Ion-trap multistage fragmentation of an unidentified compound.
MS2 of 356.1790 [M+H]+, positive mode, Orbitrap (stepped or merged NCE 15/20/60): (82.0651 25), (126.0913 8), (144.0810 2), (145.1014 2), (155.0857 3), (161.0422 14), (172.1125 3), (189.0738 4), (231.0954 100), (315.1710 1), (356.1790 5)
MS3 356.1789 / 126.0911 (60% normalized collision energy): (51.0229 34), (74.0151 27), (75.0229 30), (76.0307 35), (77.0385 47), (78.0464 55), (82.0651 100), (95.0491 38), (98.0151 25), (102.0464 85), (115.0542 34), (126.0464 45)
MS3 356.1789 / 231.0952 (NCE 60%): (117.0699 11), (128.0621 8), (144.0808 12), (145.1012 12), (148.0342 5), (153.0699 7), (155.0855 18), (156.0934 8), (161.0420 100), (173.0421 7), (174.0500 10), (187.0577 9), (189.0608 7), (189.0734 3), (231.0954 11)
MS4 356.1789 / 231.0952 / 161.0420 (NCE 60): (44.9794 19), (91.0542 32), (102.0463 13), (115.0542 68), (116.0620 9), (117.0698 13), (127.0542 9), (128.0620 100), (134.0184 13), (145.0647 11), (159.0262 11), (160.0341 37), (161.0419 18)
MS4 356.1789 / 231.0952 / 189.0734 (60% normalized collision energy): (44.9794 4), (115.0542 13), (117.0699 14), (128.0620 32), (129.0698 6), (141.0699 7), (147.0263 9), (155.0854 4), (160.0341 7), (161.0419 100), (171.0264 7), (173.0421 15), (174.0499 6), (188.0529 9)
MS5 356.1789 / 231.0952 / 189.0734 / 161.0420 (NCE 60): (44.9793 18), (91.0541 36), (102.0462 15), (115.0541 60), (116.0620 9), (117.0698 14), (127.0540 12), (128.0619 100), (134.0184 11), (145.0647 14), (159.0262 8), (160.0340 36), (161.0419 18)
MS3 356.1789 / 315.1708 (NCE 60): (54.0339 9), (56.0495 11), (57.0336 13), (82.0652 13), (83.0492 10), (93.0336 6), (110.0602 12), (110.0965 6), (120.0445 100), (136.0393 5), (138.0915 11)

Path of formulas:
C20H26N3OS+, minus C13H14N2S gives C7H12NO+
C20H26N3OS+, minus C7H11NO gives C13H15N2S+, minus CH2N2 gives C12H13S+, minus C2H4 gives C10H9S+
- Which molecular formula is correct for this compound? C20H25N3OS
- Candidate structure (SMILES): Cc1sc(NC(=O)CCC2CCNC2)nc1-c1ccc2c(c1)CCC2
- So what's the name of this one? N-[4-(2,3-dihydro-1H-inden-5-yl)-5-methyl-1,3-thiazol-2-yl]-3-(pyrrolidin-3-yl)propanamide
